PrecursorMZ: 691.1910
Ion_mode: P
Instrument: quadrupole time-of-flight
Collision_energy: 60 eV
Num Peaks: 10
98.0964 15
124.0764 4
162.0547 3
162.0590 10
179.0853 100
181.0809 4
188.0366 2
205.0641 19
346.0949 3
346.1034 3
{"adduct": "[2M+H]+", "neutral_mass": "345.0914", "formula": "C14H20ClN3O3S", "fragments": "205.0641 C7H13N2O3S+, 162.0590 C6H12NO2S+, 98.0964 C6H12N+", "smiles": "NS(=O)(=O)CC1CCN(C(=O)NCc2cccc(Cl)c2)CC1"}
